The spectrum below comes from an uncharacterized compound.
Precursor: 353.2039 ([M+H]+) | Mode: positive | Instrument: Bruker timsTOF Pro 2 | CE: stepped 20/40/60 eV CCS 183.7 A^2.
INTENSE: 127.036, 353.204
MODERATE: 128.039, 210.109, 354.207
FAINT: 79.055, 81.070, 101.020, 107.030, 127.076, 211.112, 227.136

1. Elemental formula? C19H26F2N2O2
2. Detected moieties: amide; tertiary amine; benzene ring; piperidine; aryl fluoride
3. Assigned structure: CC1CC(C(=O)NC2CCN(Cc3ccc(F)c(F)c3)CC2)CCO1
4. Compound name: N-{1-[(3,4-difluorophenyl)methyl]piperidin-4-yl}-2-methyloxane-4-carboxamide
